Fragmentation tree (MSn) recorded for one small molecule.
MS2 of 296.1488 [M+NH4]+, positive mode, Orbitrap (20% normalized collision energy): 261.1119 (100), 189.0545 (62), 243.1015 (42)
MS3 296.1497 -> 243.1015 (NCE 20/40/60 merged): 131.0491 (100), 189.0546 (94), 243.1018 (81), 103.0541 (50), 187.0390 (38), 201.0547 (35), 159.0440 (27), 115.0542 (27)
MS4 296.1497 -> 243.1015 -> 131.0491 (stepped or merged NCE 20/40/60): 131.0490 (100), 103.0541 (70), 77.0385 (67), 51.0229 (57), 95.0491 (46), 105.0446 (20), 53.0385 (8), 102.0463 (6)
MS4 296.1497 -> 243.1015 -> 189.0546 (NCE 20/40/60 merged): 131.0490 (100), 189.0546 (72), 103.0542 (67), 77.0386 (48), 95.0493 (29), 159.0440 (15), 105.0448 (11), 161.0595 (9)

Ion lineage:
C15H22NO5+ -(H7NO2)-> C15H15O3+ -(C6H8O2)-> C9H7O+
C15H22NO5+ -(H7NO2)-> C15H15O3+ -(C4H6)-> C11H9O3+
Q: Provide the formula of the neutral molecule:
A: C15H18O5
Q: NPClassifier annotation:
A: Shikimates and Phenylpropanoids / Coumarins
Q: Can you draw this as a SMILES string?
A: COc1ccc2ccc(=O)oc2c1CC(O)C(C)(C)O
Q: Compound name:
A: Meranzin
